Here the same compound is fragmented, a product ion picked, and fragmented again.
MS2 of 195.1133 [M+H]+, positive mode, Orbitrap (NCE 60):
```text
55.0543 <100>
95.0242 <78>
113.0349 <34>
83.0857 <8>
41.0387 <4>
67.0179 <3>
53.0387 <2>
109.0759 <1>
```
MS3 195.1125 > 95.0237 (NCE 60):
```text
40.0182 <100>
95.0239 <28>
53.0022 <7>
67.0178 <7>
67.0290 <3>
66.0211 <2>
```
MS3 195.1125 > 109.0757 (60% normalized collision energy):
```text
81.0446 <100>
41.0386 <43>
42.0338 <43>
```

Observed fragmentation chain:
C10H15N2O2+ -(C6H12O)-> C4H3N2O+
C10H15N2O2+ -(C4H6O2)-> C6H9N2+
- Which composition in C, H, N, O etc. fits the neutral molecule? C10H14N2O2
- SMILES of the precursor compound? O=C(O)c1ccn(C2CCCCC2)n1
